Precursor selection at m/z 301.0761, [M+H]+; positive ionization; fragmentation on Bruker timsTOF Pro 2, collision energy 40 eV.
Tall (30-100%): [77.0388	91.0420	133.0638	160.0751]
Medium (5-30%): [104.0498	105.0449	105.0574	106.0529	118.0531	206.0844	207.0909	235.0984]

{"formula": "C14H12N4O2S", "smiles": "O=S(=O)(Nc1ncn(-c2ccccc2)n1)c1ccccc1"}
